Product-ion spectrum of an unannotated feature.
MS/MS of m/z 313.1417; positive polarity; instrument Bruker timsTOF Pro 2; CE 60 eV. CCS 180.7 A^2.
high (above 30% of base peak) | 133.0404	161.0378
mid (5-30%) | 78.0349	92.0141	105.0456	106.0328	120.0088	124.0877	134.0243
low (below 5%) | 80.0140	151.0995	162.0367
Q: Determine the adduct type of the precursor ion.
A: [M+H]+
Q: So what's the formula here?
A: C15H16N6O2
Q: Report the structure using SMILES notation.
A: CCc1nnc2n1CCN(C(=O)c1cnc3onc(C)c3c1)C2
